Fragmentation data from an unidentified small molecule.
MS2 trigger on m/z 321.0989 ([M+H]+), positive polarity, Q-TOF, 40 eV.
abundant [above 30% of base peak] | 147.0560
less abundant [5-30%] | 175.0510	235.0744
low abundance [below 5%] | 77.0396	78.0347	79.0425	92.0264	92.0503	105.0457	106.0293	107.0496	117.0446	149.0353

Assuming [M+H]+, what neutral mass results? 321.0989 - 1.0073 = 320.0916 Da.
Q: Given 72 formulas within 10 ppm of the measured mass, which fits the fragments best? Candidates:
C10H12N10OS 0.0 ppm, 100%
C14H13FN4O4 -1.4 ppm, 100%
C17H12N4O3 +2.1 ppm, 100%
C15H17N2O4P -3.0 ppm, 100%
C12H13ClN8O +4.8 ppm, 100%
Rather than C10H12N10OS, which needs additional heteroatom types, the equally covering C17H12N4O3 is selected (+2.1 ppm, RDBE 14).
Assigned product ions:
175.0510 C9H7N2O2+, loss of C8H6N2O
147.0560 C8H7N2O+, loss of C9H6N2O2
77.0396 C6H5+, loss of C11H8N4O3; phenyl
Give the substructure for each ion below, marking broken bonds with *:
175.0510 *c1nc(-c2ccc(OC)cc2)no1
147.0560 *c1cc(-c2cccnc2)on1
77.0396 *c1ccc(*)cc1
Top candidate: 3-{3-[3-(4-methoxyphenyl)-1,2,4-oxadiazol-5-yl]-1,2-oxazol-5-yl}pyridine, C17H12N4O3, SMILES COc1ccc(-c2noc(-c3cc(-c4cccnc4)on3)n2)cc1
